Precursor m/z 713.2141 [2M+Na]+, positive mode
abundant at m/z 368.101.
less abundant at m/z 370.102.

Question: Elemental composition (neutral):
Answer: C15H18F3N3OS
Question: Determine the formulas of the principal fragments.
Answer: 368.101 C15H18F3N3NaOS+
Question: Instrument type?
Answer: Bruker timsTOF Pro 2
Question: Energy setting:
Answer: stepped 20/40/60 eV
Question: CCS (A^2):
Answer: 255.7
